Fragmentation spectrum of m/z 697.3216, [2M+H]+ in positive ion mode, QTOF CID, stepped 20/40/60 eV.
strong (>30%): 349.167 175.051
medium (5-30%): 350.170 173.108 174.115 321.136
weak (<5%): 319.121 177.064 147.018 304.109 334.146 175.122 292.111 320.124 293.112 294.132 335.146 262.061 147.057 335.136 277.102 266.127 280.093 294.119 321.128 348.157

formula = C20H20N4O2
fragments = 349.167 C20H21N4O2+; 175.051 C9H7N2O2+; 173.108 C11H13N2+
groups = amide, aniline nitrogen, benzene ring, pyridine
smiles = CCc1noc2ncc(C(=O)N3CCN(C4CC4)c4ccccc43)cc12
